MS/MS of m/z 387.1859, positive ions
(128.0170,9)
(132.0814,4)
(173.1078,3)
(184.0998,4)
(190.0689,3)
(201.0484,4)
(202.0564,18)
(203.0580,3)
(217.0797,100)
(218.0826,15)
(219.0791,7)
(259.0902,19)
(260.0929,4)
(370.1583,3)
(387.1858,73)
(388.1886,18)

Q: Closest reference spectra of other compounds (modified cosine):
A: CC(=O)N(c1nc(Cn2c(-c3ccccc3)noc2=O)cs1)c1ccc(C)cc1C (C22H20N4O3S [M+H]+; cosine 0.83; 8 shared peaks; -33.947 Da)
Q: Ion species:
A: [M+H]+
Q: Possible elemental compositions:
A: C18H33Cl2FO3 (-1.2 ppm), C20H26N4O2S (+2.5 ppm), C17H25ClF2N6 (-2.9 ppm); 93 CHNOPSFCl formulas within 10 ppm
Q: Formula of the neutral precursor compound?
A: C20H26N4O2S
Q: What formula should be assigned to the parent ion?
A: C20H27N4O2S+
Q: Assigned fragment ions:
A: 259.0902 C14H15N2OS+, 217.0797 C12H13N2S+, 202.0564 C11H10N2S+, 201.0484 C11H9N2S+, 132.0814 C9H10N+
Q: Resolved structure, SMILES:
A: CC(=O)N(c1ccc(C)c(C)c1)c1nc(CN2CCCC(C(N)=O)C2)cs1
Q: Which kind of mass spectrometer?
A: Bruker timsTOF Pro 2
Q: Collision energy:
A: stepped 20/40/60 eV
Q: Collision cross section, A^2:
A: 191.2
